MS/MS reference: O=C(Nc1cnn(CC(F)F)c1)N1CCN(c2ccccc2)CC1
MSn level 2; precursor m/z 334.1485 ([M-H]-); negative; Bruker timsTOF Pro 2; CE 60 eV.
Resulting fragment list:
strong (>30%): 108.0208
medium (5-30%): 92.0507 106.0668 132.0201
weak (<5%): 81.0342 121.0642 107.0119 120.0569 118.0643 107.0152
Collision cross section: 186.0
